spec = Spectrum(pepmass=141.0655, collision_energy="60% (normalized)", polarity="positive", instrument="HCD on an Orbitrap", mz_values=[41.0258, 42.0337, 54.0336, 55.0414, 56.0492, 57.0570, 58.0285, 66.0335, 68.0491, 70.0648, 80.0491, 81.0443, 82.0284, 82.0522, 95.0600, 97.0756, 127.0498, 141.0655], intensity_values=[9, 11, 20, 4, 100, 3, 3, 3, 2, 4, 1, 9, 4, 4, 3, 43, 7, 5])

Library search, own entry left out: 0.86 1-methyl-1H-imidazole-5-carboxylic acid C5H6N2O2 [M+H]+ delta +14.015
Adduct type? [M+H]+
Possible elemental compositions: C6H8N2O2 (-2.5 ppm)
Q: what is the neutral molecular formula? C6H8N2O2
What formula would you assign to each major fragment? 127.0498 C5H7N2O2+; 97.0756 C5H9N2+; 82.0522 C4H6N2+; 81.0443 C4H5N2+
Translate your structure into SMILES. Cc1ncc(C(=O)O)n1C
